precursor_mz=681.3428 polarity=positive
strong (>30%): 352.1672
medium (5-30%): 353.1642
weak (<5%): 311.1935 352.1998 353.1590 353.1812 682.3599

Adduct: [2M+Na]+
Neutral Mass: 329.1773
Formula: C15H27N3O3S
Instrument: Bruker timsTOF Pro 2
Collision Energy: 20 eV
Ccs: 269.2
